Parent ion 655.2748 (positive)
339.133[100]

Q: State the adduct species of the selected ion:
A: [2M+Na]+
Q: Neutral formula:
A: C17H20N2O4
Q: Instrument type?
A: Bruker timsTOF Pro 2
Q: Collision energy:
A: 20/40/60 eV combined
Q: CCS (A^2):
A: 264.6
